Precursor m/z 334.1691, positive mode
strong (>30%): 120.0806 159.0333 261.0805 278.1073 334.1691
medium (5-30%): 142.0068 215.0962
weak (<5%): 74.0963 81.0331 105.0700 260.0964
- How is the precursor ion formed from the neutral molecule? [M+H]+
- Possible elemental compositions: C15H25ClFN3O2 (-0.3 ppm), C16H23N5OS (-1.5 ppm), C10H26Cl2FN7 (+2.2 ppm), C17H29Cl2NO (-2.4 ppm); 17 CHNOPSFCl formulas within 5 ppm
- Top-ranked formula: C16H23N5OS
- What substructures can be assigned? amide; thioether; benzene ring
- SMILES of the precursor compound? Cc1ccc(CNn2cnnc2SCC(=O)NC(C)(C)C)cc1
- MS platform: Orbitrap ID-X
- Which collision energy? 20% (normalized)
